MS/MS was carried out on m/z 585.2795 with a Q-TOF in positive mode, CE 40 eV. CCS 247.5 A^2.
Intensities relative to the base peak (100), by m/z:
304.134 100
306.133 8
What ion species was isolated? [2M+Na]+. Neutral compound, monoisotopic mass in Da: 281.1449. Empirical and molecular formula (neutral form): C15H23NO2S. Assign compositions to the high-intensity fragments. 304.134 C15H23NNaO2S+.
